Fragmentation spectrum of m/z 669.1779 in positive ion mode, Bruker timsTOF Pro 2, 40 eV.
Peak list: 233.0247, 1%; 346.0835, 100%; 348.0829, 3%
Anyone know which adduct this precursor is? [2M+Na]+. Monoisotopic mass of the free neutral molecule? 323.0940. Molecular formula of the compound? C14H17N3O4S.
